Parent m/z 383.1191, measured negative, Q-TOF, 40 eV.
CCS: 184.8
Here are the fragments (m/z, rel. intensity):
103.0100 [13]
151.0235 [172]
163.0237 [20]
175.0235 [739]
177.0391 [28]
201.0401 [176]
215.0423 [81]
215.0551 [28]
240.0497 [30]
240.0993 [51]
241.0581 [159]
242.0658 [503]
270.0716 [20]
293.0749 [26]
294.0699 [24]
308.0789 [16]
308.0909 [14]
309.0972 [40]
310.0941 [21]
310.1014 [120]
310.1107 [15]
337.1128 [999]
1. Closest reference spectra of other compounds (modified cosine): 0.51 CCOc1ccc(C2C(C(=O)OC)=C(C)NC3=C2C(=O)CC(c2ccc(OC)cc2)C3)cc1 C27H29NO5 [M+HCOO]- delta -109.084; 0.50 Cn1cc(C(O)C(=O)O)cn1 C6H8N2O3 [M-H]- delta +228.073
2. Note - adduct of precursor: [M+HCOO]-
3. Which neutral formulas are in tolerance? C14H21ClF2N2O3 (+0.1 ppm), C13H13F3N8 (-1.9 ppm), C12H17F3N4O4 (+2.1 ppm), C14H18N4O6 (-5.1 ppm), C11H15FN10S (+6.8 ppm); 69 CHNOPSFCl formulas within 10 ppm
4. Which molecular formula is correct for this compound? C13H13F3N8
5. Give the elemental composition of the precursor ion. C14H14F3N8O2-
6. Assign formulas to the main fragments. 337.1128 C13H12F3N8-, 310.1014 C12H11F3N7-, 242.0658 C9H7F3N5-, 240.0993 C11H10N7-, 201.0401 C7H4F3N4-
7. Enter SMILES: Cc1cc(N2CCn3c(C)nnc3C2)n2nc(C(F)(F)F)nc2n1
